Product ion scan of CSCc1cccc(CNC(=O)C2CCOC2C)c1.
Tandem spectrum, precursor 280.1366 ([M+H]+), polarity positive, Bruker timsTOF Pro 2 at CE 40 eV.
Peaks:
Ion m/z	Rel. Int.	ion
69.0345	4	C4H5O+
77.0395	7	C6H5+
79.0551	8	C6H7+
85.0661	2	C5H9O+
103.0548	9	C8H7+
105.0705	100	C8H9+
120.0815	12	C8H10N+
121.0654	2
146.0608	4	C9H8NO+
151.0580	5	C9H11S+
Collision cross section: 168.4
